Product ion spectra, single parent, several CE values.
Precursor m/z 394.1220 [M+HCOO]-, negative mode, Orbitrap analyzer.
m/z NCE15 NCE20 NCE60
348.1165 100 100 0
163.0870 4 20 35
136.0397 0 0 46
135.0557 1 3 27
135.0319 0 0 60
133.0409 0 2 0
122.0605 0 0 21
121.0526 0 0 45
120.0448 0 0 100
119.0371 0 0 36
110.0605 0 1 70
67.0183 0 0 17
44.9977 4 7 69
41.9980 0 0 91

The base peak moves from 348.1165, C17H16F2N3O3-, at the lowest energy to 120.0448, C7H6NO-, at the highest.
Fragment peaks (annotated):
348.1165 C17H16F2N3O3-, 163.0870 C9H11N2O-, 136.0397 C7H6NO2-, 135.0557 C7H7N2O-, 135.0319 C7H5NO2-, 122.0605 C7H8NO-, 121.0526 C7H7NO-, 120.0448 C7H6NO-
Which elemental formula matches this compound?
C17H17F2N3O3
What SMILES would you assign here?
CC(C(=O)Nc1cccc(OC(F)F)c1)n1nc2c(cc1=O)CCC2
